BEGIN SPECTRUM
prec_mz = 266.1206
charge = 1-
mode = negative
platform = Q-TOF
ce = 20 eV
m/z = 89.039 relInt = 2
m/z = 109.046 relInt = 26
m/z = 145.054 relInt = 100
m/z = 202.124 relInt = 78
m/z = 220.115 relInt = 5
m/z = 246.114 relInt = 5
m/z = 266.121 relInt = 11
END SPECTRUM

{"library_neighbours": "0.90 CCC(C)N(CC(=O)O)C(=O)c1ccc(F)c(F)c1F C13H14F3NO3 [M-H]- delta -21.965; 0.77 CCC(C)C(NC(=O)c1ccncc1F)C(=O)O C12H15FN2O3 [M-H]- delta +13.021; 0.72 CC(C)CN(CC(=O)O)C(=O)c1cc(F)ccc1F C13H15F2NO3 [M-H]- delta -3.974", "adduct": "[M-H]-", "candidate_formulas": "C14H18FNO3 (+3.0 ppm), C11H23Cl2N3 (+3.6 ppm), C8H19FN5O2P (+6.9 ppm); 16 CHNOPSFCl formulas within 10 ppm", "formula": "C14H18FNO3", "fragments": "246.114 C14H16NO3-; 220.115 C13H15FNO-; 202.124 C13H16NO-; 145.054 C9H7NO-; 109.046 C7H6F-", "smiles": "c1cc(C(=O)N(CC(=O)O)C(C)CC)c(F)cc1C"}
